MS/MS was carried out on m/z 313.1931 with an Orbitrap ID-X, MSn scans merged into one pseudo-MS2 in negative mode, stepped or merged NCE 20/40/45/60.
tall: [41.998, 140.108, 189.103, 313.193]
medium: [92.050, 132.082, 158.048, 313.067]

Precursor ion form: [M-H]-
Enter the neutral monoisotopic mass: 314.1994
Which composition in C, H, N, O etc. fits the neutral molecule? C19H26N2O2
Can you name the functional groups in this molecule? amide, lactam, benzene ring
Connectivity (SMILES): O=C(CC1CCCCC1)NCC1CC(=O)N(c2ccccc2)C1
